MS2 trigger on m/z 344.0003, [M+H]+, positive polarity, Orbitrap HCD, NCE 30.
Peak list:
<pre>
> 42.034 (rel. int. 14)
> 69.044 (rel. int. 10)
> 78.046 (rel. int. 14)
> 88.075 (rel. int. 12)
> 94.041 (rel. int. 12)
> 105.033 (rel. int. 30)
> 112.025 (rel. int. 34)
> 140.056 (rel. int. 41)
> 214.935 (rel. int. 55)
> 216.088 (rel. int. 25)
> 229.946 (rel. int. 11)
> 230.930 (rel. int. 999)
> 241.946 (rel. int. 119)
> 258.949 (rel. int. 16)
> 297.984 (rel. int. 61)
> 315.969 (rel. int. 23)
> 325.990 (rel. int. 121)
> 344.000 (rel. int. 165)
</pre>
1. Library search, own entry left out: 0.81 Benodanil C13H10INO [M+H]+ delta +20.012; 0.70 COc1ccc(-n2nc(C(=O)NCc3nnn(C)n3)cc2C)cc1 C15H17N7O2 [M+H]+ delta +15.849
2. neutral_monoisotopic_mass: 342.9930
3. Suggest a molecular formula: C10H10IN5O
4. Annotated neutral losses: H2O (water) to 325.990
5. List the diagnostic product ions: 105.033 = benzoyl
6. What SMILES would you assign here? CCn1nnc(NC(=O)c2ccccc2I)n1
